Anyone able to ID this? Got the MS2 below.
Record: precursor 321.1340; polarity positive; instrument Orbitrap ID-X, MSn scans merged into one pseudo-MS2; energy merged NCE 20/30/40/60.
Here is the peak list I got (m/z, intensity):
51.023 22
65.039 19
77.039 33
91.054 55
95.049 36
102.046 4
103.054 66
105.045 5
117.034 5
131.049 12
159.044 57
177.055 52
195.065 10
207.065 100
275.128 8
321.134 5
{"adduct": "[M+H]+", "formula": "C17H20O6", "smiles": "O(C)c1c(C)c2c(c(O)c1CC=C(C)CCC(=O)O)C(=O)OC2", "name": "mycophenolic acid", "main_family": "Trichocomaceae"}
